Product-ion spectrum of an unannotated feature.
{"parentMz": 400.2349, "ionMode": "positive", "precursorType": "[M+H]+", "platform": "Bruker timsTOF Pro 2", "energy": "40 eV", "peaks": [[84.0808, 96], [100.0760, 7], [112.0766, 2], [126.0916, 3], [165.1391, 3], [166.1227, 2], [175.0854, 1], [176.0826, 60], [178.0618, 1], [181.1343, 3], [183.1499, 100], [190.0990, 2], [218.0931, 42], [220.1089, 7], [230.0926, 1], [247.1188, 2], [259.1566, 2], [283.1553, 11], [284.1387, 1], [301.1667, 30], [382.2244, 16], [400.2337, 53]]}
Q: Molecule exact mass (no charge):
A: 399.2270
Q: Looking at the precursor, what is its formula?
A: C21H30N5O3+
Q: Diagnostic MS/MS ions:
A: 84.0808 = tetrahydropyridinium (piperidine type)
Q: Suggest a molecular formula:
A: C21H29N5O3
Q: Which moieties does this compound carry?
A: amide; lactam; phenol; piperidine; pyrazole; pyrimidine
Q: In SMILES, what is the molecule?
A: Cc1nc2cc(O)nn2c(C)c1CCC(=O)N1CCCC(N2CCCCC2=O)C1
